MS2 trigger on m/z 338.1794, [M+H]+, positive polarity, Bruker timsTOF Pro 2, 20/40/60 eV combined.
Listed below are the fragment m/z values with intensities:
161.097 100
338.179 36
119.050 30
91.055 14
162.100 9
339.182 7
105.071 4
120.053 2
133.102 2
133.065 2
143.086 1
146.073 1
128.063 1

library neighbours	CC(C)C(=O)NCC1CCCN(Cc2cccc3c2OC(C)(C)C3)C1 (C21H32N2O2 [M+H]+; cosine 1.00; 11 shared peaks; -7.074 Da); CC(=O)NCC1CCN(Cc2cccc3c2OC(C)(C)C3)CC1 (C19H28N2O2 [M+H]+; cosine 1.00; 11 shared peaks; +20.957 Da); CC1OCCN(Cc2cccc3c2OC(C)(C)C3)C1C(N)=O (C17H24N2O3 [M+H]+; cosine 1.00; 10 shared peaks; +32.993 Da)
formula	C18H27NO3S
fragments	161.097 C11H13O+, 119.050 C8H7O+, 105.071 C8H9+, 91.055 C7H7+
smiles	CC1(C)Cc2cccc(CN3CCC(S(=O)(=O)CC)CC3)c2O1
